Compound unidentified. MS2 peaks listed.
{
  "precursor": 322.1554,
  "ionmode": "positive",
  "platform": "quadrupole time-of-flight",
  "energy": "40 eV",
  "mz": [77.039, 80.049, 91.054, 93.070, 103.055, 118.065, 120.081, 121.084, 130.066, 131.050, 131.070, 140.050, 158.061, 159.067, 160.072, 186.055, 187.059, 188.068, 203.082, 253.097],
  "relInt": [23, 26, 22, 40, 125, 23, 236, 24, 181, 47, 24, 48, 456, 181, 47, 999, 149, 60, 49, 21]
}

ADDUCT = [M+H]+
FORMULA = C19H19N3O2
SMILES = Cc1nc(-c2ccco2)ccc1C(=O)N1CCCC1c1ccc[nH]1
NAME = 6-(furan-2-yl)-2-methyl-3-[2-(1H-pyrrol-2-yl)pyrrolidine-1-carbonyl]pyridine
